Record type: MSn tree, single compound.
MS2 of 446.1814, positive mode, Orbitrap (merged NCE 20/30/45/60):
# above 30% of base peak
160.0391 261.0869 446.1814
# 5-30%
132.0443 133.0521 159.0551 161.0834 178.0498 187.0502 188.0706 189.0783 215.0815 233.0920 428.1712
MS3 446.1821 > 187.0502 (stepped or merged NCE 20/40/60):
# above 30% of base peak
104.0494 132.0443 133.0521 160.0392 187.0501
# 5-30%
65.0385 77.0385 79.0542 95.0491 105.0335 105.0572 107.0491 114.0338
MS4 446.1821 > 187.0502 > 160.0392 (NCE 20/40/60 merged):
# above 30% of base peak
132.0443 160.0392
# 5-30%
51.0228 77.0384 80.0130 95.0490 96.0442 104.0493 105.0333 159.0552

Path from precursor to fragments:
C24H24N5O4+ -(C14H17N3O2)-> C10H7N2O2+ -(CHN)-> C9H6NO2+
Q: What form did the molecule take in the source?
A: [M+H]+
Q: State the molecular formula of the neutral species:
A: C24H23N5O4
Q: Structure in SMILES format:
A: c1cn(-c2ccc(OCC)cc2)nc(C(=O)Nc2c(C)n(C)n(-c3ccccc3)c2=O)c1=O
